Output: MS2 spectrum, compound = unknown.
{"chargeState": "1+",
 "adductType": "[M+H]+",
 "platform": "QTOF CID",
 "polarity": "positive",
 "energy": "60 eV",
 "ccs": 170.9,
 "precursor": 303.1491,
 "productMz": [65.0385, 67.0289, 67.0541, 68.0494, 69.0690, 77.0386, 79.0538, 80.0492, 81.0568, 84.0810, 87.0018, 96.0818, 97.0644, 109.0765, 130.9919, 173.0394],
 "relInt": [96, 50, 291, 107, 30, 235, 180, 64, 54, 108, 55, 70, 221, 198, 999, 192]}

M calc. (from [M+H]+): 303.1491 - 1.0073 = 302.1418 Da
Taking C12H22N4O3S from the 31 candidates at 10 ppm (+1.9 ppm error, RDBE 4).
Major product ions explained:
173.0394 C6H9N2O2S+, loss of C6H14N2O
130.9919 C3H3N2O2S+, loss of C9H20N2O
109.0765 C6H9N2+, loss of C6H14N2O3S
97.0644 C6H9O+, loss of C6H14N4O2S
79.0538 C6H7+, loss of C6H16N4O3S
77.0386 C6H5+, loss of C6H18N4O3S
67.0541 C5H7+, loss of C7H16N4O3S
Putative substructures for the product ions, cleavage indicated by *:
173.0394 *S(=O)(=O)c1cn(C(C)C)cn1
130.9919 *n1cnc(S(*)(=O)=O)c1
109.0765 *c1cn(C(C)C)cn1
97.0644 *CC1(*)CCOCC1
Answer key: N-[4-(aminomethyl)oxan-4-yl]-1-(propan-2-yl)-1H-imidazole-4-sulfonamide (C12H22N4O3S); SMILES n1cn(C(C)C)cc1S(=O)(=O)NC1(CN)CCOCC1
